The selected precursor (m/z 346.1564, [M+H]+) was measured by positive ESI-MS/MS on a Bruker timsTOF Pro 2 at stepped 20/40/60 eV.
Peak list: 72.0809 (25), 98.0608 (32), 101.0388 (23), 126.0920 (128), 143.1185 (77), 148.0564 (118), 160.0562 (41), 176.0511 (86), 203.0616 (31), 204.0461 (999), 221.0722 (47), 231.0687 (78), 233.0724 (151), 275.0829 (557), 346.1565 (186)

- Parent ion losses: C4H9N (pyrrolidine) to 275.0829
- Neutral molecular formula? C18H20FN3O3
- Write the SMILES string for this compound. Cc1cc(F)cc2c(=O)c(C(=O)NCCC(=O)N3CCCC3)c[nH]c12
- Name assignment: 6-fluoro-8-methyl-4-oxo-N-[3-oxo-3-(pyrrolidin-1-yl)propyl]-1,4-dihydroquinoline-3-carboxamide
